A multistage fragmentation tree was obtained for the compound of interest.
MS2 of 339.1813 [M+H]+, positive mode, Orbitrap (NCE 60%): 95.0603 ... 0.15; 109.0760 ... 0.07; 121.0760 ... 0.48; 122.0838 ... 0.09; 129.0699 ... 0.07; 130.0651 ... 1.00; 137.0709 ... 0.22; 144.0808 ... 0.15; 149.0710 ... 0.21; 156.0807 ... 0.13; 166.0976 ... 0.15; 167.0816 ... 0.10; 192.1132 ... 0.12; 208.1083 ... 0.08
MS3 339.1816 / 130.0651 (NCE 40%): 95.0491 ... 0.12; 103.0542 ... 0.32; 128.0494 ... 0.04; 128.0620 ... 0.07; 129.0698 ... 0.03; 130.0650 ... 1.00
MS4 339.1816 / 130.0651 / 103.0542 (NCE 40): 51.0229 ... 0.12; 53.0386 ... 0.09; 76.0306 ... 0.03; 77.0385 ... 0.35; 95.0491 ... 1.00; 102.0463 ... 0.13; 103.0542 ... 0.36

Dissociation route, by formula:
C19H23N4O2+, minus C10H15N3O2 gives C9H8N+, minus CHN gives C8H7+
Which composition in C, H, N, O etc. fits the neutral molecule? C19H22N4O2
In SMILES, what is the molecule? C1C(C(=O)NC(CO)Cc2c[nH]c3ccccc23)CCc2nccn21
